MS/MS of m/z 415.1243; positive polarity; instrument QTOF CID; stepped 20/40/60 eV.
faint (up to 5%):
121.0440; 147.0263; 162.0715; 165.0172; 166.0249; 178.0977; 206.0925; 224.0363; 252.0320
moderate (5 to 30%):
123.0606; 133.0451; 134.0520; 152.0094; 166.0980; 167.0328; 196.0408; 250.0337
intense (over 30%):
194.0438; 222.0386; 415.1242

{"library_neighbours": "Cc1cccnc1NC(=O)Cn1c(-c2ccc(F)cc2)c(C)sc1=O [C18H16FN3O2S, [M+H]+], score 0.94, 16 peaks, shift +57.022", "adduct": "[M+H]+", "formula": "C20H19FN4O3S", "rdbe": "13", "smiles": "Cc1sc(=O)n(CC(=O)Nc2cc(C(=O)N(C)C)ccn2)c1-c1ccc(F)cc1"}
